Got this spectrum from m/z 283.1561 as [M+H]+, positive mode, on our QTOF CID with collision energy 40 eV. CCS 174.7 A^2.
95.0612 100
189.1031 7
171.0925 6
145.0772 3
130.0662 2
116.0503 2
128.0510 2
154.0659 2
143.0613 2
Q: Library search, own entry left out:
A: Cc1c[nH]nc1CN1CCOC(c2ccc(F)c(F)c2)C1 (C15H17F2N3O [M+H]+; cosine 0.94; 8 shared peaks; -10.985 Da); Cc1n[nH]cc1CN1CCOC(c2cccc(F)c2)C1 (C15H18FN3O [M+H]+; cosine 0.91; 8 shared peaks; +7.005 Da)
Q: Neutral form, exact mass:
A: 282.1481
Q: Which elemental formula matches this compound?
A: C16H18N4O
Q: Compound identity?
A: 3-{4-[(4-methyl-1H-pyrazol-3-yl)methyl]morpholin-2-yl}benzonitrile
Q: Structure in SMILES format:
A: Cc1c[nH]nc1CN1CCOC(c2cccc(C#N)c2)C1
